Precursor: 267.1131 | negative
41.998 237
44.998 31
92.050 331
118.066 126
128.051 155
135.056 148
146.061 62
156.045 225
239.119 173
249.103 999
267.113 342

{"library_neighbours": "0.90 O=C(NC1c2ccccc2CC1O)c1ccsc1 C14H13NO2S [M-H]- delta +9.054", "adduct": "[M-H]-", "neutral_mass": "268.1212", "formula": "C16H16N2O2", "fragments": "249.103 C16H13N2O-; 239.119 C15H15N2O-; 156.045 C10H6NO-; 92.050 C6H6N-; 41.998 CNO-", "smiles": "Cc1ccc(C(=O)NC2c3ccccc3CC2O)cn1", "instrument": "Orbitrap ID-X, MSn scans merged into one pseudo-MS2", "collision_energy": "stepped or merged NCE 20/30/40/60"}
